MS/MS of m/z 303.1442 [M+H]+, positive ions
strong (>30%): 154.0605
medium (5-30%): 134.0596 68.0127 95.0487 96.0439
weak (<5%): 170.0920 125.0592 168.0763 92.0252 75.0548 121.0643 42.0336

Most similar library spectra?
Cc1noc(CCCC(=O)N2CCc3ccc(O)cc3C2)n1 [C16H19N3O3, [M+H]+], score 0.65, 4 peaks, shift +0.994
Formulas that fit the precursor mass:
C11H22F3N2O2P (-0.6 ppm), C13H20F2N4S (-2.5 ppm), C15H18N4O3 (-3.2 ppm), C8H23N4O6P (+4.6 ppm); 18 CHNOPSFCl formulas within 5 ppm
So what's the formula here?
C15H18N4O3
Write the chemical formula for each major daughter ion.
170.0920 C7H12N3O2+, 168.0763 C7H10N3O2+, 154.0605 C6H8N3O2+, 134.0596 C8H8NO+, 95.0487 C6H7O+
Best-matching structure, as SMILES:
CCN(N=Cc1ccc(OC)cc1)c1cc(=O)n(C)c(=O)[nH]1
MS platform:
Orbitrap ID-X
Energy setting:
NCE 60%
